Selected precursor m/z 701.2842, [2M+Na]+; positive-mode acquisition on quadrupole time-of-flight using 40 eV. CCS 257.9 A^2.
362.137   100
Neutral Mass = 339.1471
Formula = C20H21NO4
